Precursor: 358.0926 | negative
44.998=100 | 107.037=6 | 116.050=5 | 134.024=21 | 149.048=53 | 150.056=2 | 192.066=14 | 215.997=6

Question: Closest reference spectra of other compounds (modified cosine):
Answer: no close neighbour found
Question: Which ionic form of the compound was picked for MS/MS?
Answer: [M+HCOO]-
Question: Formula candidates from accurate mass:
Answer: C10H18ClF2N5S (+1.4 ppm), C9H16F5NO5 (-1.5 ppm), C17H15NO5 (-2.0 ppm), C18H16FNOS (+2.3 ppm), C18H19NS2 (-4.8 ppm); 25 CHNOPSFCl formulas within 5 ppm
Question: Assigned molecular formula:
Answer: C17H15NO5
Question: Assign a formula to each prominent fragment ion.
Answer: 192.066 C10H10NO3-, 149.048 C8H7NO2-, 134.024 C7H4NO2-, 107.037 C6H5NO-, 44.998 CHO2-
Question: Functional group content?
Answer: lactone; amide; benzene ring
Question: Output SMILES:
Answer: CC(=O)Nc1ccc(OC2(C)OC(=O)c3ccccc3O2)cc1
Question: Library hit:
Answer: Parcetasal
Question: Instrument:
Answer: Orbitrap ID-X
Question: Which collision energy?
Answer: NCE 60%
